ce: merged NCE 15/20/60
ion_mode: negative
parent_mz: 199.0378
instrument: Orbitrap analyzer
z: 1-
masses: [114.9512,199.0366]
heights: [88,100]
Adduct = [M+Cl]-
Formula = C6H12O5
